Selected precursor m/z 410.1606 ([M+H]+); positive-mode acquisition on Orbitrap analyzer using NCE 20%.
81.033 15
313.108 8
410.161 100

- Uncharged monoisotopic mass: 409.1539
- Best-fit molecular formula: C24H19N5O2
- Molecular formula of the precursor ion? C24H20N5O2+
- Main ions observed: 313.108 C19H13N4O+; 81.033 C5H5O+
- Identify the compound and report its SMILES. O=C(NCc1ccco1)c1cccc(Nc2c(-c3ccccc3)nc3cnccn23)c1
- Proposed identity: N-[(FURAN-2-YL)METHYL]-3-({2-PHENYLIMIDAZO[1,2-A]PYRAZIN-3-YL}AMINO)BENZAMIDE
